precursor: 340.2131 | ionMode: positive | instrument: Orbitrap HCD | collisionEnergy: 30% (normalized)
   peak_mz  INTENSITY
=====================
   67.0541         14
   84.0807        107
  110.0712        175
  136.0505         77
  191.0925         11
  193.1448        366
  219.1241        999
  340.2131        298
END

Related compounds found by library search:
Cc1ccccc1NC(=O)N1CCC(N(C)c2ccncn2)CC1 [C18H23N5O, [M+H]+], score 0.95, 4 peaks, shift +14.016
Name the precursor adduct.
[M+H]+
Neutral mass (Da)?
339.2059
State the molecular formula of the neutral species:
C19H25N5O
Identify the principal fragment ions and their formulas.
219.1241 C11H15N4O+, 193.1448 C10H17N4+, 110.0712 C5H8N3+, 84.0807 C5H10N+
What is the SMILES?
Cc1cc(NC2CCN(C(=O)Nc3ccc(C)c(C)c3)CC2)ncn1
